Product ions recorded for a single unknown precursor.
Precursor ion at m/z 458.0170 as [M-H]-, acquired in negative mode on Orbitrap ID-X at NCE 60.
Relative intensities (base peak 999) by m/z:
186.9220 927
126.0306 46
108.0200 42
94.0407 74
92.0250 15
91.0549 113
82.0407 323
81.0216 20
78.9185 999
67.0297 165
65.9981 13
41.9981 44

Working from [M-H]-: M = 458.0170 + 1.0073 = 459.0243 Da.
The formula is C20H18BrN3O3S (-2.1 ppm, RDBE 13).
Taking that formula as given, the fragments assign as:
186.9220 C6H4BrS-, loss of C14H13N3O3
91.0549 C7H7-, loss of C13H10BrN3O3S
82.0407 C3H4N3-, loss of C17H13BrO3S
78.9185 Br-, loss of C20H17N3O3S; bromide
67.0297 C3H3N2-, loss of C17H14BrNO3S
Explained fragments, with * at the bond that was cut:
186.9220 *Sc1ccc(Br)cc1
91.0549 *Cc1ccccc1
These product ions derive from O=C(CSc1ccc(Br)cc1)Nc1cn(CCc2ccccc2)nc1C(=O)O, molecular formula C20H18BrN3O3S.
